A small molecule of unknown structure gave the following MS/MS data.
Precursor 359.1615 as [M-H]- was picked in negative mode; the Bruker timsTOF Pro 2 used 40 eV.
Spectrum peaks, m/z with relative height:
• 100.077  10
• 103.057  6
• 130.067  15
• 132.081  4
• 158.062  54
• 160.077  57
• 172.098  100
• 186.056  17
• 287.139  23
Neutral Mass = 360.1685
Precursor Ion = C19H23N2O5-
Fragments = 287.139 C16H19N2O3-, 186.056 C11H8NO2-, 172.098 C8H14NO3-, 160.077 C10H10NO-, 158.062 C10H8NO-
Formula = C19H24N2O5
Rdbe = 9
Groups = carboxylic acid; amide; lactam; benzene ring
Smiles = CN1C(=O)CC(C(=O)N(CCC(=O)O)C2CCOCC2)c2ccccc21
